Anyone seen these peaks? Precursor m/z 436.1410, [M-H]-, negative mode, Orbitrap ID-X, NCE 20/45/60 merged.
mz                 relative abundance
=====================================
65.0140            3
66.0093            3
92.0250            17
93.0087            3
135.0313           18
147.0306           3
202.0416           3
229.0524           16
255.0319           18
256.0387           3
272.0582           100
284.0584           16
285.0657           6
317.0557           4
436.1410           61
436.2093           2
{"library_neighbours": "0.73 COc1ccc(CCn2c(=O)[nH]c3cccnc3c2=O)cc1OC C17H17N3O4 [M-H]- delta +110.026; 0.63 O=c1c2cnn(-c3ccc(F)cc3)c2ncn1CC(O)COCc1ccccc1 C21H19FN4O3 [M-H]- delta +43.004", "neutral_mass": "437.1499", "candidate_formulas": "C11H22F3N7O8 (+0.2 ppm), C16H21FN9O3P (-1.4 ppm), C11H26Cl2FN9O4 (+3.2 ppm), C22H20FN5O4 (-3.8 ppm); 100 CHNOPSFCl formulas within 5 ppm", "formula": "C22H20FN5O4", "smiles": "COc1ccc(CCNc2ncc3c(=O)n(-c4cccc(F)c4)c(=O)[nH]c3n2)cc1OC"}
